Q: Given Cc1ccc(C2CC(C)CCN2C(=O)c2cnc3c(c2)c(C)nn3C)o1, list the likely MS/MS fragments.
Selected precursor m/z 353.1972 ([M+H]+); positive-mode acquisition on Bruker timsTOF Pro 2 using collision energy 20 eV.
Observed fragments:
98.097:3 163.113:12 174.067:100 176.082:7 178.123:43 256.109:25 271.156:20 353.198:50
